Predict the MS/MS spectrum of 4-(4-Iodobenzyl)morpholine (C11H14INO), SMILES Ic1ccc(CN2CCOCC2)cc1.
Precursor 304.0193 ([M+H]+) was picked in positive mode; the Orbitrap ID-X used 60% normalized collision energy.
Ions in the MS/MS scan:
INTENSE, >30%: 90.0460, 216.9510
MODERATE, 5-30%: 89.0382
FAINT, <5%: 66.0460
